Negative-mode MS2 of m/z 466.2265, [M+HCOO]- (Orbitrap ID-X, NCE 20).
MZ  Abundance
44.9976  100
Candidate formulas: C13H33F2N7O4S (0.0 ppm), C15H31N7O7 (-0.5 ppm), C23H35NO4S (-0.9 ppm), C17H34F3NO7 (-1.0 ppm), C22H33FN3O2P (-2.7 ppm); 37 CHNOPSFCl formulas within 5 ppm. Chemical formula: C23H35NO4S. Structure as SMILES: CCCCC1CCC(C(=O)N(Cc2ccc(OC)cc2)C2CCS(=O)(=O)C2)CC1.
